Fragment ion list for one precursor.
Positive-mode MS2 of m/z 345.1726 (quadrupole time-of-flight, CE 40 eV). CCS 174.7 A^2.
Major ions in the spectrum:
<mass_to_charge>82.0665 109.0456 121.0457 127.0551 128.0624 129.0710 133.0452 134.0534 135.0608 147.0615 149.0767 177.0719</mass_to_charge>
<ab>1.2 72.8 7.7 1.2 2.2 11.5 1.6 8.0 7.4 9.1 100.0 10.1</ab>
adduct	[M+H]+
formula	C18H21FN4O2
smiles	Fc1ccccc1CC1(C(=O)N2CCC(O)(Cn3ccnn3)C2)CC1
